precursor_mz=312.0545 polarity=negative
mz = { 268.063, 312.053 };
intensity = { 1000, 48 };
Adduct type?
[M-H]-
Neutral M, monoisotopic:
313.0618
Top-ranked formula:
C16H12ClN3O2
Annotated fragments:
268.063 C15H11ClN3-
Into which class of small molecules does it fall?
Pyrazoles
Best-matching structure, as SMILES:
c1cc(-c2cnn(-c3ccc(C(=O)O)cc3)c2N)ccc1Cl
Instrument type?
Orbitrap ID-X
CE:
NCE 30%
